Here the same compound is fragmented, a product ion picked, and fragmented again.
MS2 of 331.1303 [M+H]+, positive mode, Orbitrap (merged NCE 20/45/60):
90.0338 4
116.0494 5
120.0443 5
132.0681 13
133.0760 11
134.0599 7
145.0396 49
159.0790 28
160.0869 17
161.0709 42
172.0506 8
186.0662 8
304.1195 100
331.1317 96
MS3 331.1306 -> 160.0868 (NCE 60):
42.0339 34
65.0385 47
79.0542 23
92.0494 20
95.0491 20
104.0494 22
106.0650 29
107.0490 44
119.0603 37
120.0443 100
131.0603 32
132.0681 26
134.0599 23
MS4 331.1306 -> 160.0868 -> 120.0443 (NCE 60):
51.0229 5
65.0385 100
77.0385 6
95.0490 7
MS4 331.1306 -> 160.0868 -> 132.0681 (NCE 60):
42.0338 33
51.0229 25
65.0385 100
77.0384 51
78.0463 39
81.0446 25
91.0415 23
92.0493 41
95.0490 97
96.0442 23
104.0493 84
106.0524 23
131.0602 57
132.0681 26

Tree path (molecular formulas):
C18H15N6O+ -(C9H5N3O)-> C9H10N3+ -(CH2N)-> C8H8N2+
Formula	C18H14N6O
Smiles	n1(-c2ccc(C(=O)Nc3ccc(-n4ccnc4)cc3)cc2)cnnc1
